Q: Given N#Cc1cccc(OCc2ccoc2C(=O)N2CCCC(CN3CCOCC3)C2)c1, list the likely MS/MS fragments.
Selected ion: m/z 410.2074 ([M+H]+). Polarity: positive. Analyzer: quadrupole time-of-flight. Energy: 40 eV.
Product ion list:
98.0606 9
100.0762 100
109.0288 34
126.0556 2
152.0711 2
198.0555 5
204.1026 8
206.1182 6
209.1287 6
226.0505 11
291.1708 6
410.2082 4
